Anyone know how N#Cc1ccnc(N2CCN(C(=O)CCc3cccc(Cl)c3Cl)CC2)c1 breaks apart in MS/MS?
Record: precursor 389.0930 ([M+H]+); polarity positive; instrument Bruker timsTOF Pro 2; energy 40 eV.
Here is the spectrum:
strong (>30%): 146.0719 [C8H8N3+] 172.9926 [C8H7Cl2+] 189.1142 [C10H13N4+]
medium (5-30%): 137.0157 [C8H6Cl+] 172.0873 [C10H10N3+]
weak (<5%): 102.0465 [C8H6+] 158.9765 [C7H5Cl2+]
